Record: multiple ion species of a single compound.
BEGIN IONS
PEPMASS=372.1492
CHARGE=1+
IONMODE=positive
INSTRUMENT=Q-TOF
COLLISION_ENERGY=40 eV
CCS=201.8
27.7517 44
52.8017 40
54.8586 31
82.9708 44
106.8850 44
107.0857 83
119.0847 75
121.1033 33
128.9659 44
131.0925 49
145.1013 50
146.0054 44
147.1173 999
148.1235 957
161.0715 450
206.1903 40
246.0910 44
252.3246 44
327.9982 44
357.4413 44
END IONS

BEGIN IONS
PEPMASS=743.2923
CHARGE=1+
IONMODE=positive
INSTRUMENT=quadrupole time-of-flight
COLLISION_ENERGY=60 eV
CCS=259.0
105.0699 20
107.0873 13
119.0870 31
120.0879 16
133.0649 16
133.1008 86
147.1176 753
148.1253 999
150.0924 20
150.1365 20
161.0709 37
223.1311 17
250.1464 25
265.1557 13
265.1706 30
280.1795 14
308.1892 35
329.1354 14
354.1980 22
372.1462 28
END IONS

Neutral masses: 371.1419 from 372.1492 as [M+H]+; 371.1425 from 743.2923 as [2M+H]+.
1. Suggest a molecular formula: C18H21N5O2S
2. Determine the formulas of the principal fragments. from the [M+H]+ precursor, 148.1235 C11H16+, 147.1173 C11H15+, 145.1013 C11H13+
3. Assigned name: 2,3,4,5,6-pentamethyl-N-[3-(1H-1,2,3,4-tetrazol-5-yl)phenyl]benzene-1-sulfonamide
4. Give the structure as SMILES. Cc1c(C)c(C)c(S(=O)(=O)Nc2cccc(-c3nnn[nH]3)c2)c(C)c1C
